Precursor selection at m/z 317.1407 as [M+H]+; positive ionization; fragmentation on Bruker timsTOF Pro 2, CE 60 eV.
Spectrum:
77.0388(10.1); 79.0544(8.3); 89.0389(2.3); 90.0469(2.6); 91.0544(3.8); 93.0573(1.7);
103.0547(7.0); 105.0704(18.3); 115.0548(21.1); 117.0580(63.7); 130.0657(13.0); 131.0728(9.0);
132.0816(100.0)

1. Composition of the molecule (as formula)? C19H16N4O
2. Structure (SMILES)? n1(CC#N)c(CN2CCc3ccccc32)nc2ccccc2c1=O
